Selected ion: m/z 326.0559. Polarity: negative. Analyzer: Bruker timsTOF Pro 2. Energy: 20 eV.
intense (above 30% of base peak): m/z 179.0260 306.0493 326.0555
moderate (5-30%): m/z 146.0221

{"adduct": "[M-H]-", "formula": "C14H9F4N3O2", "smiles": "NC(=O)c1ccc(NC(=O)c2cccnc2C(F)(F)F)c(F)c1", "name": "N-(4-carbamoyl-2-fluorophenyl)-2-(trifluoromethyl)pyridine-3-carboxamide"}
